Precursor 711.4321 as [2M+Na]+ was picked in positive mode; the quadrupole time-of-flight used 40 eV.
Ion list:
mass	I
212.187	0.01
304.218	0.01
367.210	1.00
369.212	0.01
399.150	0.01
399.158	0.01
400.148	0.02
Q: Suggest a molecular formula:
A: C19H28N4O2
Q: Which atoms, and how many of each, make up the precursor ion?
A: C38H56N8NaO4+
Q: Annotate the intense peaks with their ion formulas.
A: 367.210 C19H28N4NaO2+
Q: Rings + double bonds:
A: 8
